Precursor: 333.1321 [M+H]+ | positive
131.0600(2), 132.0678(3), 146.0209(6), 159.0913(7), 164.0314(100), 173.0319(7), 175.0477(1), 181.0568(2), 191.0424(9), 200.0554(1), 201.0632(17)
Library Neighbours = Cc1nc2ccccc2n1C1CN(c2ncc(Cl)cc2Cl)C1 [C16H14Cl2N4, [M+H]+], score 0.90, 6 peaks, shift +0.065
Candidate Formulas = C17H15F3N4 (-0.2 ppm), C8H22Cl2N8O2 (+1.6 ppm), C9H22FN4O6P (-3.8 ppm); 34 CHNOPSFCl formulas within 5 ppm
Formula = C17H15F3N4
Precursor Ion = C17H16F3N4+
Fragments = 201.0632 C9H8F3N2+, 173.0319 C7H4F3N2+, 159.0913 C10H11N2+, 146.0209 C6H3F3N+
Smiles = Cc1nc2ccccc2n1C1CN(c2cc(C(F)(F)F)ccn2)C1
Instrument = Orbitrap ID-X
Collision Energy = NCE 60%
